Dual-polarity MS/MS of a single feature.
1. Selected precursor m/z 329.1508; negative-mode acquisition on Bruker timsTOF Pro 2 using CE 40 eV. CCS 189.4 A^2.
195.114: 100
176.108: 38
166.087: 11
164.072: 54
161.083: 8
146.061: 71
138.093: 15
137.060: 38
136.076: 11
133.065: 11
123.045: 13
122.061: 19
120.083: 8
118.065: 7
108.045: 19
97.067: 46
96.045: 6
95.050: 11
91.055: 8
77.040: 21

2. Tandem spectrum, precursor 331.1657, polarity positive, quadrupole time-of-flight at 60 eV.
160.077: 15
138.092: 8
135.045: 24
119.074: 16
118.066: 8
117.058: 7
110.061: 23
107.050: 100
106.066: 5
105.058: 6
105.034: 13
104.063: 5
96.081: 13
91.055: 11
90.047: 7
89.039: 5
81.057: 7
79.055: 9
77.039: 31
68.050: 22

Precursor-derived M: 330.1581 from 329.1508 as [M-H]-, 330.1584 from 331.1657 as [M+H]+.
What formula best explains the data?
C18H22N2O4
Fragment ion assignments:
from the [M+H]+ precursor, 135.045 C8H7O2+, 110.061 C6H8NO+, 107.050 C7H7O+, 77.039 C6H5+, 68.050 C4H6N+
What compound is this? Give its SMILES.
Cc1noc(C)c1CC(C)C(=O)N(C)Cc1ccc(C(=O)O)cc1
Compound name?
4-({2-[(3,5-dimethyl-1,2-oxazol-4-yl)methyl]-N-methylpropanamido}methyl)benzoic acid
